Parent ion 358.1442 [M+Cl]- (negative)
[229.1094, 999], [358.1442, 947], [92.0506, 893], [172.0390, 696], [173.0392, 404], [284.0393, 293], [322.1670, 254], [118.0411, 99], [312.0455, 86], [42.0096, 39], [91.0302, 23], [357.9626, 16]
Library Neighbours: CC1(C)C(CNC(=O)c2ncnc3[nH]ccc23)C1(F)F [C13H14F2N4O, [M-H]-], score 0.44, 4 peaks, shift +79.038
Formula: C18H21N5O
Precursor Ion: C18H21ClN5O-
Groups: urea; benzene ring; pyridine
Smiles: CC(C)CC(NC(=O)Nc1ccccc1)c1nnc2ccccn12
Instrument: Orbitrap ID-X, MSn scans merged into one pseudo-MS2
Collision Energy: stepped or merged NCE 15/20/40/60
